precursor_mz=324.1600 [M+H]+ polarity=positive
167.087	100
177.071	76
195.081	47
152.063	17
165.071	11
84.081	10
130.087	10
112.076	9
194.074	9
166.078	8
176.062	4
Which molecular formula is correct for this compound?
C20H21NO3
Looking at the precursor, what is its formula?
C20H22NO3+
Formula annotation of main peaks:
195.081 C14H11O+; 177.071 C14H9+; 167.087 C13H11+; 165.071 C13H9+; 152.063 C12H8+; 130.087 C6H12NO2+; 112.076 C6H10NO+; 84.081 C5H10N+
Diagnostic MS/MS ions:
84.081 = tetrahydropyridinium (piperidine type)
rdbe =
11
Groups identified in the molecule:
carboxylic acid; amide; benzene ring; piperidine
Proposed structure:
O=C(O)C1CCCN(C(=O)C2CC2c2ccc3ccccc3c2)C1
Instrument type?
Bruker timsTOF Pro 2
Collision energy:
40 eV
CCS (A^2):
180.0
